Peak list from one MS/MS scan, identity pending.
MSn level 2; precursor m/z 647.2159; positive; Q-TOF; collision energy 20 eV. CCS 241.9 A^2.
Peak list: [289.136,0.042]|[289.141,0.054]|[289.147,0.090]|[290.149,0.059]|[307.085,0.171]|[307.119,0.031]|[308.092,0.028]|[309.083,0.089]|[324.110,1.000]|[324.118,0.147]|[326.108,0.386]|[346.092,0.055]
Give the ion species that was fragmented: [2M+H]+
Deduce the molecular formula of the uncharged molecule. C15H18ClN3O3
Which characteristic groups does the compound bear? amide; benzene ring; aryl chloride
SMILES: C1(C(=O)NC(C)(C(N)=O)c2cccc(Cl)c2)CN(C(C)=O)C1
